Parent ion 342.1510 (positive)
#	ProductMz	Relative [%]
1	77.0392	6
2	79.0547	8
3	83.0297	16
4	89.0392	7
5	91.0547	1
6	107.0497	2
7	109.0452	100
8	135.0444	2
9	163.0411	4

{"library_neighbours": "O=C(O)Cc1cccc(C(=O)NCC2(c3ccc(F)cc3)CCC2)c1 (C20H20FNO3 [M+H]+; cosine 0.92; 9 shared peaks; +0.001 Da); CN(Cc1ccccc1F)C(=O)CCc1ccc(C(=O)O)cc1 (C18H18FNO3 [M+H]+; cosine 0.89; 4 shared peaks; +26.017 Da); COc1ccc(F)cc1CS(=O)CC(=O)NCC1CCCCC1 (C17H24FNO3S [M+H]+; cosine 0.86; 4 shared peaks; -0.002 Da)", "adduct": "[M+H]+", "candidate_formulas": "C13H26ClFN3O2P (+0.6 ppm), C11H22F2N5O3P (+2.6 ppm), C20H20FNO3 (+2.9 ppm); 49 CHNOPSFCl formulas within 10 ppm", "formula": "C20H20FNO3", "precursor_ion": "C20H21FNO3+", "fragments": "109.0452 C7H6F+; 79.0547 C6H7+", "diagnostic_ions": "109.0452 = fluorobenzyl", "smiles": "c1ccc(F)c(CN(C(=O)c2cccc(CC(=O)O)c2)C2CCC2)c1", "instrument": "Bruker timsTOF Pro 2", "collision_energy": "60 eV", "ccs": "178.3"}
